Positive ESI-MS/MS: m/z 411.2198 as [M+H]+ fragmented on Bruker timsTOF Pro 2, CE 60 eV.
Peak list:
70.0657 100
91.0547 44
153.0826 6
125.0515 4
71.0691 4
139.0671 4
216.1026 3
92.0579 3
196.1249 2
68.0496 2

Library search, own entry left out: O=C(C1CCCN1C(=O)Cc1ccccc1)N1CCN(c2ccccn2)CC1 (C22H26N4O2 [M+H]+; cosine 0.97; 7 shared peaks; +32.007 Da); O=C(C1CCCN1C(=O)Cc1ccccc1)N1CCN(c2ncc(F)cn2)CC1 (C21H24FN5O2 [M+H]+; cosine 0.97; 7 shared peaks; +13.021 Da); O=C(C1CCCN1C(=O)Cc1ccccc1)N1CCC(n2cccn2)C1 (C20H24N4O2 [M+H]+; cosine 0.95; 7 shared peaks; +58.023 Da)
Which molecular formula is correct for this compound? C23H27FN4O2
MS2 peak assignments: 153.0826 C8H10FN2+, 139.0671 C7H8FN2+, 125.0515 C6H6FN2+, 91.0547 C7H7+, 70.0657 C4H8N+
Identify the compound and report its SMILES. O=C(C1CCCN1C(=O)Cc1ccccc1)N1CCCN(c2ncccc2F)CC1
